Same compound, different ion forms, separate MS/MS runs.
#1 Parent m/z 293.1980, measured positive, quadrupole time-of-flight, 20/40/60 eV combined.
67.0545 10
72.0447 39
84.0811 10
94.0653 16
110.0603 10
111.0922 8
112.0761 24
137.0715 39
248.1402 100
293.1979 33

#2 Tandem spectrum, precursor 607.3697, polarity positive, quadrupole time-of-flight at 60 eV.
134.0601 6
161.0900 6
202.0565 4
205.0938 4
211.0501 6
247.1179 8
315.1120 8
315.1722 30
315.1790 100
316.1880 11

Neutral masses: 292.1907 from 293.1980 as [M+H]+; 292.1902 from 607.3697 as [2M+Na]+.
Question: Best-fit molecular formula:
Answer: C15H24N4O2
Question: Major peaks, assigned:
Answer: from the [2M+Na]+ precursor, 315.1790 C15H24N4NaO2+, 247.1179 C12H15N4O2+, 134.0601 C8H8NO+
Question: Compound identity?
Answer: 4-[3-(2,2-dimethylcyclopropyl)-1,2,4-oxadiazol-5-yl]-N,N-dimethylpiperidine-1-carboxamide
Question: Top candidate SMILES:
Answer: CN(C)C(=O)N1CCC(c2nc(C3CC3(C)C)no2)CC1
